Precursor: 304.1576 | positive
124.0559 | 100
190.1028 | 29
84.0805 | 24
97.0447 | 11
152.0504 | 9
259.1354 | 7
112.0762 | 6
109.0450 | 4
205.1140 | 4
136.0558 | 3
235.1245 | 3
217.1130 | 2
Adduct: [M+H]+. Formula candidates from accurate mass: C7H20ClF2N9 (+1.6 ppm), C15H18FN5O (+2.6 ppm), C9H20F3N5O3 (-5.0 ppm), C11H24ClF2N3O2 (-7.2 ppm), C12H22FN5OS (-8.5 ppm); 21 CHNOPSFCl formulas within 10 ppm. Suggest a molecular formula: C15H18FN5O. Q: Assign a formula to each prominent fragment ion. 190.1028 C12H13FN+, 152.0504 C8H7FNO+, 124.0559 C7H7FN+, 97.0447 C6H6F+, 84.0805 C5H10N+. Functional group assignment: amide, tertiary amine, benzene ring, pyrrolidine, aryl fluoride. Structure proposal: NC(=O)C(c1ccc(F)cc1)N1CCCC1Cn1cncn1. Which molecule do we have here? 2-(4-fluorophenyl)-2-{2-[(1H-1,2,4-triazol-1-yl)methyl]pyrrolidin-1-yl}acetamide. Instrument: Bruker timsTOF Pro 2. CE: 40 eV. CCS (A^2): 166.2.
